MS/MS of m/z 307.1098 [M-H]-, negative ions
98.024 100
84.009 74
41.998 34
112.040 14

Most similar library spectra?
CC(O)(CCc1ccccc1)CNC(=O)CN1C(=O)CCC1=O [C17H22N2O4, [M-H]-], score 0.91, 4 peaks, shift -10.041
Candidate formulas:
C15H17FN2O4 (-0.5 ppm), C15H23ClF2S (-2.0 ppm), C12H18F2N2O5 (-4.2 ppm); 23 CHNOPSFCl formulas within 5 ppm
What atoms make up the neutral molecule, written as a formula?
C15H17FN2O4
Annotated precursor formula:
C15H16FN2O4-
Structural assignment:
COC(CNC(=O)CN1C(=O)CCC1=O)c1cccc(F)c1
MS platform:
Orbitrap ID-X
Which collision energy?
NCE 60%
